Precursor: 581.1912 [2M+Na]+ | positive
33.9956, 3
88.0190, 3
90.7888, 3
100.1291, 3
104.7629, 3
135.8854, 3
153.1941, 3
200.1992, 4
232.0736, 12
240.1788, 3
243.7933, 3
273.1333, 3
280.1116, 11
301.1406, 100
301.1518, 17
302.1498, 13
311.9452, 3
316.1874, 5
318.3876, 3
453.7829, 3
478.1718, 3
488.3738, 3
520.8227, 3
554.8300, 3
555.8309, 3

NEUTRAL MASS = 279.1008
FORMULA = C16H13N3O2
SMILES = COc1ccc(C(=O)Nc2cccc3cccnc23)cn1
INSTRUMENT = Bruker timsTOF Pro 2
COLLISION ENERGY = 20/40/60 eV combined
CCS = 288.8
